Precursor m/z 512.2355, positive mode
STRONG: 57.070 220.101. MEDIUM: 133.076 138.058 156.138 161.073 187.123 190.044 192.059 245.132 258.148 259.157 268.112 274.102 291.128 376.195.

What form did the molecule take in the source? [M+H]+
Neutral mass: 511.2287
Which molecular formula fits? C23H37N5O4S2
Which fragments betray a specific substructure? 57.070 = butyl cation
Q: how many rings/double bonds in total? 8
Substructures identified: amide, secondary amine, sulfonamide, thioether, benzene ring
What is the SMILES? CCNCCS(=O)(=O)NCC1(c2ccccc2)SC(NC(=O)C(C)(C)C)=NN1C(=O)C(C)(C)C
Name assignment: Litronesib
Which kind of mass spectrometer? Orbitrap ID-X
Collision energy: 30% (normalized)
